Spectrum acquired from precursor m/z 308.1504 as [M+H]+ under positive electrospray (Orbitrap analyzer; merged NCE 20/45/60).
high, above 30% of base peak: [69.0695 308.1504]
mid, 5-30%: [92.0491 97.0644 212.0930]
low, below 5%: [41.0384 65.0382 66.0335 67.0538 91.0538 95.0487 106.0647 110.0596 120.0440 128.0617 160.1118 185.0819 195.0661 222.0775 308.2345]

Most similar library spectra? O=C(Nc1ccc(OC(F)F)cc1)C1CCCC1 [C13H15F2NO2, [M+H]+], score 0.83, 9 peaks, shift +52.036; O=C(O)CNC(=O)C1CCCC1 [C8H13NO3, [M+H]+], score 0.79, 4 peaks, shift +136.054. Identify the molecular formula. C17H17N5O. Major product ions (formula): 212.0930 C11H10N5+; 92.0491 C6H6N+; 69.0695 C5H9+. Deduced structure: O=C(Nc1cccc(-c2ccc3nncn3n2)c1)C1CCCC1.
